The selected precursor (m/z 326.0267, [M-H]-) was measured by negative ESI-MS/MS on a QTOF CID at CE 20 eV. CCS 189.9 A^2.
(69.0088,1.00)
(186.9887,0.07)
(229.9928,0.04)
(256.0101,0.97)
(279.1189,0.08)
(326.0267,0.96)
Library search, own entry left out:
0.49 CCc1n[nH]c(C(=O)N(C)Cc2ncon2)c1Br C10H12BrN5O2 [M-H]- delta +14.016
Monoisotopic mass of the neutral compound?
327.0331
Empirical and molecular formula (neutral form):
C11H14BrN5O2
Which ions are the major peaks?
256.0101 C9H11BrN3O-, 229.9928 C7H9BrN3O-, 186.9887 C6H8BrN2-, 69.0088 C2HN2O-
Double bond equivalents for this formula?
7
State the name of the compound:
4-bromo-N-[1-(1,2,4-oxadiazol-3-yl)ethyl]-3-(propan-2-yl)-1H-pyrazole-5-carboxamide
Canonical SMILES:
CC(C)c1n[nH]c(C(=O)NC(C)c2ncon2)c1Br
